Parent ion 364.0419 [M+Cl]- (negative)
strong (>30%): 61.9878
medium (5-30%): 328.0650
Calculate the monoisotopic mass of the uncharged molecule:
329.0722
What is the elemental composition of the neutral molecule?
C17H15NO4S
Formula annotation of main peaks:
328.0650 C17H14NO4S-
Neutral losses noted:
ClH (hydrogen chloride) to 328.0650
Annotated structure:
COc1ccc2cc(S(=O)(=O)Nc3cccc(O)c3)ccc2c1
MS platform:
Orbitrap ID-X
Energy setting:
merged NCE 20/60
